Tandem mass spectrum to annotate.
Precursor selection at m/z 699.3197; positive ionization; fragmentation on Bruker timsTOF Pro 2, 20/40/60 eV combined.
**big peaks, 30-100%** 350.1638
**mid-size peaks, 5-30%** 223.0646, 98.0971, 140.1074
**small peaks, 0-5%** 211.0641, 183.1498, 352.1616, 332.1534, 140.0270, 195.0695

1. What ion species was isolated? [2M+H]+
2. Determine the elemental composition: C18H24ClN3O2
3. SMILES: c1(Cl)ccccc1N1CCC(NC2CCN(C(C)=O)CC2C)C1=O
4. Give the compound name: 3-[(1-acetyl-3-methylpiperidin-4-yl)amino]-1-(2-chlorophenyl)pyrrolidin-2-one
